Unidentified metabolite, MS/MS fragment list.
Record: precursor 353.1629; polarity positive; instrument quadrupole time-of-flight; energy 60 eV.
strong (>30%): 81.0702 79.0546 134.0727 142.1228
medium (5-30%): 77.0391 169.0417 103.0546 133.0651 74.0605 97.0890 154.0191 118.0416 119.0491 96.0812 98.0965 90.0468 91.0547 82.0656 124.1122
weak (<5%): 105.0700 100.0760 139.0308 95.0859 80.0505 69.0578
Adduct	[M+H]+
Neutral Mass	352.1554
Formula	C18H25ClN2O3
Groups	methoxy, urea, benzene ring, morpholine, aryl chloride
Smiles	COc1ccc(CCNC(=O)N2CCOC3(CCCC3)C2)c(Cl)c1
